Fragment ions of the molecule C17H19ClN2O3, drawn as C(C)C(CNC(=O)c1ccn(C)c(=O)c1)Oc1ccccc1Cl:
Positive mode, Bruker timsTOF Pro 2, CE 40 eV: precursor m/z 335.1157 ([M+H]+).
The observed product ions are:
• mz:78.0337 intensity:3 assignment:C5H4N+
• mz:80.0496 intensity:19 assignment:C5H6N+
• mz:108.0448 intensity:27 assignment:C6H6NO+
• mz:109.0525 intensity:37
• mz:122.0607 intensity:3
• mz:123.0679 intensity:3
• mz:125.0717 intensity:9 assignment:C6H9N2O+
• mz:136.0400 intensity:78 assignment:C7H6NO2+
• mz:136.0764 intensity:100 assignment:C8H10NO+
• mz:150.0919 intensity:9 assignment:C9H12NO+
• mz:151.1000 intensity:29
• mz:153.0666 intensity:55 assignment:C7H9N2O2+
• mz:162.0924 intensity:2 assignment:C10H12NO+
• mz:164.1073 intensity:4 assignment:C10H14NO+
• mz:165.0670 intensity:7
• mz:179.0815 intensity:3 assignment:C9H11N2O2+
• mz:179.1192 intensity:8
• mz:189.1026 intensity:3 assignment:C11H13N2O+
• mz:193.0981 intensity:13 assignment:C10H13N2O2+
• mz:207.1136 intensity:37 assignment:C11H15N2O2+
Collision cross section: 177.3
